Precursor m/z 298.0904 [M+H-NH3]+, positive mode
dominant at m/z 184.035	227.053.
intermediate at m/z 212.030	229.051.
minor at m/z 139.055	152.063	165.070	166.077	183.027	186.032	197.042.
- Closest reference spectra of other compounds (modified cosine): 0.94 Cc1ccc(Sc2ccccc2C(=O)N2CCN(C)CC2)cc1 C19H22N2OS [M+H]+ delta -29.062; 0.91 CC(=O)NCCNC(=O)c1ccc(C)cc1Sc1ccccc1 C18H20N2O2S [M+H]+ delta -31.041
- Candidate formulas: C10H18N8S2 (+0.3 ppm), C17H18N2O2S (+2.5 ppm), C18H19O3P (+7.9 ppm), C11H23ClN2O4S (+9.4 ppm); 52 CHNOPSFCl formulas within 10 ppm
- Give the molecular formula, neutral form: C17H18N2O2S
- Annotated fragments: 227.053 C14H11OS+, 212.030 C13H8OS+, 197.042 C13H9S+, 184.035 C12H8S+
- Best-matching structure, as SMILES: Cc1ccc(C(=O)NC(C)C(N)=O)c(Sc2ccccc2)c1
- MS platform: Bruker timsTOF Pro 2
- Which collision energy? stepped 20/40/60 eV
- CCS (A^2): 165.4
